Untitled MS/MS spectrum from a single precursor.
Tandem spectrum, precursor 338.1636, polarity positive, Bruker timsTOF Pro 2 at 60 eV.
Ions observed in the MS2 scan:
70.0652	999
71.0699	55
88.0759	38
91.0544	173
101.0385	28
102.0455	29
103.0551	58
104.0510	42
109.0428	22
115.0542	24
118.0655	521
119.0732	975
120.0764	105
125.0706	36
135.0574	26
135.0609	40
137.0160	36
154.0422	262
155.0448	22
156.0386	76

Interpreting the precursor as [M+H]+ gives M = 338.1636 - 1.0073, i.e. 337.1563 Da.
Formula: C17H24ClN3O2, +1.8 ppm, RDBE 7 (one of 38 candidates at 10 ppm).
Annotated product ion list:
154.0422 C8H9ClN+, loss of C9H16N2O2
119.0732 C8H9N+, loss of C9H16ClN2O2
118.0655 C8H8N+, loss of C9H17ClN2O2
104.0510 C7H6N+, loss of C10H19ClN2O2
103.0551 C8H7+, loss of C9H18ClN3O2
91.0544 C7H7+, loss of C10H18ClN3O2; benzyl/tropylium
70.0652 C4H8N+, loss of C13H17ClN2O2; pyrrolinium (proline/pyrrolidine immonium)
It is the C17H24ClN3O2 compound drawn as O=C(NCC(c1cccc(Cl)c1)N1CCOCC1)C1CCCN1.
